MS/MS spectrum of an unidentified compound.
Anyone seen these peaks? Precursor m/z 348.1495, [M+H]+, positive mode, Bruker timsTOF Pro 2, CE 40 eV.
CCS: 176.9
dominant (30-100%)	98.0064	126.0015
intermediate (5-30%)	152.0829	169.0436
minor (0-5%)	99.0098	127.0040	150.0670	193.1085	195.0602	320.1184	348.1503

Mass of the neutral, [M+H]+ basis: 348.1495 - 1.0073 = 347.1422 Da
65 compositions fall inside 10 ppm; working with C16H21N5O2S (+1.8 ppm; RDBE 9).
Sub-formulas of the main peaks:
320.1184 C14H18N5O2S+, loss of ethylene (C2H4)
193.1085 C9H13N4O+, loss of C7H9NOS
169.0436 C7H9N2OS+, loss of C9H13N3O
152.0829 C7H10N3O+, loss of C9H12N2OS
126.0015 C5H4NOS+, loss of C11H18N4O
98.0064 C4H4NS+, loss of C12H18N4O2
Proposed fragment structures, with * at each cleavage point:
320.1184 *Oc1cc(C)nc(N2CCN(C(=O)c3cnc(C)s3)CC2)n1
193.1085 *Oc1cc(C)nc(N2CCN(*)CC2)n1
152.0829 *N(*)c1nc(C)cc(OCC)n1
126.0015 *C(=O)c1cnc(C)s1
Match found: C16H21N5O2S / CCOc1cc(C)nc(N2CCN(C(=O)c3cnc(C)s3)CC2)n1
